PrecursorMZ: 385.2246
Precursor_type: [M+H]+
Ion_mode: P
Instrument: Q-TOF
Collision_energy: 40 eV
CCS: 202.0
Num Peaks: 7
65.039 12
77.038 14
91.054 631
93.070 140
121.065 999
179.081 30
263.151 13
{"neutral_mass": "384.2161", "precursor_ion": "C21H29N4O3+", "formula": "C21H28N4O3", "rdbe": "10", "smiles": "COc1ccccc1CN1CCN(C(=O)c2n[nH]c3c2CC(C)OC3C)CC1"}
